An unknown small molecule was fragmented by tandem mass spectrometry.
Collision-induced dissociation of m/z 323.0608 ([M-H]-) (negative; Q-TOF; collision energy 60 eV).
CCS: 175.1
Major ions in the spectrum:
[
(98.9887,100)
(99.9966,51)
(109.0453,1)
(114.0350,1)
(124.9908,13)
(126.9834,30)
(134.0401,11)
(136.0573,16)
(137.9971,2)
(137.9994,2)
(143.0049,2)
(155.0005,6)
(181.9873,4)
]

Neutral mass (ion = [M-H]-): 323.0608 + 1.0073 = 324.0681 Da.
Taking C15H14ClFN2O3 from the 89 candidates at 10 ppm (+1.2 ppm error, RDBE 9).
Fragment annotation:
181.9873 C7H3ClN2O2-, loss of C8H10FO
155.0005 C6H4ClN2O-, loss of C9H9FO2
136.0573 C8H7FN-, loss of C7H6ClNO3
134.0401 C8H5FN-, loss of C7H8ClNO3
124.9908 C5H2ClN2-, loss of C10H11FO3
Bond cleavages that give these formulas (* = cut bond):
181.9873 *C(=O)C(*)NC(=O)c1cc(Cl)c[nH]1
155.0005 *C(*)NC(=O)c1cc(Cl)c[nH]1
136.0573 *NC(*)Cc1ccc(F)cc1
134.0401 *NC(*)Cc1ccc(F)cc1
Record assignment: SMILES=COC(=O)C(Cc1ccc(F)cc1)NC(=O)c1cc(Cl)c[nH]1; formula=C15H14ClFN2O3
